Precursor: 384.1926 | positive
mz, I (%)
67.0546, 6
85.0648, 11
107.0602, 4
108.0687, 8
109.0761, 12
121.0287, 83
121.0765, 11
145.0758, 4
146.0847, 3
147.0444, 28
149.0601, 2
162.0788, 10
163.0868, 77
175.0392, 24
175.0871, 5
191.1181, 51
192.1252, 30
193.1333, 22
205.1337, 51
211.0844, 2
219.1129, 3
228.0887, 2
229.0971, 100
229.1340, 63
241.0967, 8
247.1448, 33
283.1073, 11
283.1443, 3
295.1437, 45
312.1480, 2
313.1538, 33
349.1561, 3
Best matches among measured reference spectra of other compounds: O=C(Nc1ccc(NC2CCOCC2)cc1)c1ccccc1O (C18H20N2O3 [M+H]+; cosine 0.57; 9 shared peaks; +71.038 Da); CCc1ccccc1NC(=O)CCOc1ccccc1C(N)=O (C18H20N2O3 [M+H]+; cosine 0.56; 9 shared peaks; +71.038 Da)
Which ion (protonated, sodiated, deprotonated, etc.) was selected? [M+H]+
Neutral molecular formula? C21H25N3O4
Functional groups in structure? amide; aniline nitrogen; benzene ring
Structure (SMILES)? NC(=O)c1ccccc1OCCC(=O)Nc1ccc(NC2CCOCC2)cc1
Instrument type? Bruker timsTOF Pro 2
Energy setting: 40 eV
CCS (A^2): 203.1
